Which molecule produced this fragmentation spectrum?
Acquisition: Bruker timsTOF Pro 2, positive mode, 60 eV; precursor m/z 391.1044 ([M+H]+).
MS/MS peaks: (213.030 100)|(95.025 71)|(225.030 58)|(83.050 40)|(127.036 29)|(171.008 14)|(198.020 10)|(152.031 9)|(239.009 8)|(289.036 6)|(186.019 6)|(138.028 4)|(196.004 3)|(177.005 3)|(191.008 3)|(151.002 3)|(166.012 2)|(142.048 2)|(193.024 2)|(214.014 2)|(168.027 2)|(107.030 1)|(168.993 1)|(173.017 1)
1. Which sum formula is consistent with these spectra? C18H16F2N4O2S
2. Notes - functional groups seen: amide, benzene ring, pyrazole, thiazole, aryl fluoride
3. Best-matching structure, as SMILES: c1sc(NC(=O)c2ccn(C3CCOCC3)n2)nc1-c1c(F)cccc1F
